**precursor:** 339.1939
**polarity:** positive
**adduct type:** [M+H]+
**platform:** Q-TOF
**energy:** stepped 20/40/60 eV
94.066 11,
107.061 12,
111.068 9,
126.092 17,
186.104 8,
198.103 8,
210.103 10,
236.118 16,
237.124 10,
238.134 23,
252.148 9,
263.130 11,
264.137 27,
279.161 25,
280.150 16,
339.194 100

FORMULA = C18H22N6O
SMILES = COC1CN(c2nc3c(cc2C#N)CCCC3)CC1c1cn(C)nn1
